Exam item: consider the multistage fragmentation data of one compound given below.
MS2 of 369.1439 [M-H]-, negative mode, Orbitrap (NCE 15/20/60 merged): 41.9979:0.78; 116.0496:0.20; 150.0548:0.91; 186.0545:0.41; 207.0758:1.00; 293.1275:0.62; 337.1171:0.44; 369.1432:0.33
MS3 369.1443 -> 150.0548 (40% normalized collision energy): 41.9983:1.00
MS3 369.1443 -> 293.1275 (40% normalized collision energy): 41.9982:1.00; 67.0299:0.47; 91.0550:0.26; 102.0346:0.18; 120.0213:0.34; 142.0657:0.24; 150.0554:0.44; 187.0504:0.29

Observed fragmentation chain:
C20H21N2O5- -(C2H4O3)-> C18H17N2O2-
1. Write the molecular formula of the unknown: C20H22N2O5
2. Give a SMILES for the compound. COC(=O)C(Cc1ccccc1)NC(=O)CNC(=O)c1ccc(OC)cc1
